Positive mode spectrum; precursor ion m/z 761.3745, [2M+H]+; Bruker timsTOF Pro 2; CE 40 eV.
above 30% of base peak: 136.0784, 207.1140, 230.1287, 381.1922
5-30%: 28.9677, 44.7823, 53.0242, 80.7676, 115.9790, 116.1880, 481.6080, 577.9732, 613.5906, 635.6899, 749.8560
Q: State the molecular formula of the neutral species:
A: C21H24N4O3
Q: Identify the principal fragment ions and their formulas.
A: 381.1922 C21H25N4O3+, 230.1287 C13H16N3O+, 207.1140 C11H15N2O2+, 53.0242 C3H3N+
Q: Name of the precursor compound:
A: 2-({[3-(4-ethylphenyl)-1,2,4-oxadiazol-5-yl]methyl}(methyl)amino)-N-(3-methoxyphenyl)acetamide
Q: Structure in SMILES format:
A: o1nc(-c2ccc(CC)cc2)nc1CN(C)CC(=O)Nc1cccc(OC)c1
